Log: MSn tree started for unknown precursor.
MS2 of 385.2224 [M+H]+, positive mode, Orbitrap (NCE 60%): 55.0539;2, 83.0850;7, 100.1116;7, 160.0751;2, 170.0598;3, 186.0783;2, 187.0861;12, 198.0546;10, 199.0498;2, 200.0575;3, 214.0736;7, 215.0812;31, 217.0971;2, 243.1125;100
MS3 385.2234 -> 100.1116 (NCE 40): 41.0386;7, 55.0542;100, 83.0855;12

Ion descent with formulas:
C21H29N4O3+ -(C15H15N3O3)-> C6H14N+
Best-fit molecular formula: C21H28N4O3
Please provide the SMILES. CCOc1ccc(-c2ccc(=O)n(CCNC(=O)NC3CCCCC3)n2)cc1
